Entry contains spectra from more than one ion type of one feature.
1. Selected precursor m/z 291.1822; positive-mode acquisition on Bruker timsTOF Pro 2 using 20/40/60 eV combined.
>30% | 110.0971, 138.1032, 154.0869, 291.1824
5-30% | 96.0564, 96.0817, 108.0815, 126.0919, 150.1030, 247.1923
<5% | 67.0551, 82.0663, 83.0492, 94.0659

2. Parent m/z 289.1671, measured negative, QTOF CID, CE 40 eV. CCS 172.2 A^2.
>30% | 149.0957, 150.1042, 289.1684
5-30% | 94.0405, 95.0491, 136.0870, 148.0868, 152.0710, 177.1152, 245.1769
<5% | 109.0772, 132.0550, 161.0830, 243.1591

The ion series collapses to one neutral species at 290.1749 from 291.1822 as [M+H]+; 290.1744 from 289.1671 as [M-H]-.
Chemical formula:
C15H22N4O2
Major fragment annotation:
from the [M-H]- precursor, 152.0710 C8H10NO2-; 150.1042 C8H12N3-; 148.0868 C8H10N3-; 136.0870 C7H10N3-; 95.0491 C6H7O-
Output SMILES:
C1CCC2CC2(C(=O)O)N1Cc1nnc2n1CCCCC2
